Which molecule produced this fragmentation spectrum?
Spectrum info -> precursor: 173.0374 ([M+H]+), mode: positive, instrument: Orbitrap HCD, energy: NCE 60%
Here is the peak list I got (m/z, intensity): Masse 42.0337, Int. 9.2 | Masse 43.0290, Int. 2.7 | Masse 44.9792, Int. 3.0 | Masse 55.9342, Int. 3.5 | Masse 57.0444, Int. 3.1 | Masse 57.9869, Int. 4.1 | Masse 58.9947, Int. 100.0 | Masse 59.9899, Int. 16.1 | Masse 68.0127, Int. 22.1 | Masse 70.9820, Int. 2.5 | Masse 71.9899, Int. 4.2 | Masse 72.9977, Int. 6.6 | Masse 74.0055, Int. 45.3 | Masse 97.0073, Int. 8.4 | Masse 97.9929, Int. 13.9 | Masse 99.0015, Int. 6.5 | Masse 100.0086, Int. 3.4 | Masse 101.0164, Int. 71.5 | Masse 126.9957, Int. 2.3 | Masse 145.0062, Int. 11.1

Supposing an [M+H]+ ion, M works out to 173.0374 - 1.0073 = 172.0301 Da.
Candidates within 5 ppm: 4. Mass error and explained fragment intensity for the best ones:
C4H10FO4P +0.3 ppm, 0%
C5H10ClFO3 -0.7 ppm, 5%
C6H8N2O2S -3.1 ppm, 95%
C4H2F2N6 -4.5 ppm, 1%
Alternative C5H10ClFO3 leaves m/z 101.0164 unexplained; C6H8N2O2S annotates it as C3H5N2S+.
Fragment-based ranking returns C6H8N2O2S; error = -3.1 ppm, RDBE = 4.
Interpreting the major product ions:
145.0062 C4H5N2O2S+, loss of ethylene (C2H4)
101.0164 C3H5N2S+, loss of C3H4O2
100.0086 C3H4N2S+, loss of C3H5O2
99.0015 C3H3N2S+, loss of C3H6O2 (methyl acetate or propionic acid)
97.9929 C3H2N2S+, loss of C3H7O2
42.0337 C2H4N+, loss of C4H5NO2S
Each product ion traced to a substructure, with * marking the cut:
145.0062 *Nc1ncc(C(=O)O)s1
101.0164 *Nc1ncc(*)s1
100.0086 *Nc1ncc(*)s1
99.0015 *Nc1ncc(*)s1
Annotated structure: 2-(ethylamino)-1,3-thiazole-5-carboxylic acid (C6H8N2O2S), CCNc1ncc(C(=O)O)s1
